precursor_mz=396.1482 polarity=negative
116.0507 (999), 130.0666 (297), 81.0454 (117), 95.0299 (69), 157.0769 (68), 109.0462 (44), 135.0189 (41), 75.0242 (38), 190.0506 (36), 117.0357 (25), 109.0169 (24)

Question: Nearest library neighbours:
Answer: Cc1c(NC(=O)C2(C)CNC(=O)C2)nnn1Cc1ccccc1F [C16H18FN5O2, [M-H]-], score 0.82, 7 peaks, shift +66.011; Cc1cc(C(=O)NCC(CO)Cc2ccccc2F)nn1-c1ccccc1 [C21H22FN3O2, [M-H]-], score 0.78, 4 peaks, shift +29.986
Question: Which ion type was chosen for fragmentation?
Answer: [M-H]-
Question: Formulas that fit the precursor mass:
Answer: C14H25ClF5N3O2 (-0.2 ppm), C20H20FN5O3 (+1.2 ppm), C12H21F6N5O3 (+1.6 ppm); 106 CHNOPSFCl formulas within 10 ppm
Question: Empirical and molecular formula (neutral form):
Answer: C20H20FN5O3
Question: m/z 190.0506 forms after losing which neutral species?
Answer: C10H11FN4
Question: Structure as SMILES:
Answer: Cc1c(NC(=O)C2CC(=O)N(Cc3ccco3)C2)nnn1Cc1ccccc1F
Question: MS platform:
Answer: Bruker timsTOF Pro 2
Question: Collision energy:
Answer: 60 eV
Question: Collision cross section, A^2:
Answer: 200.8
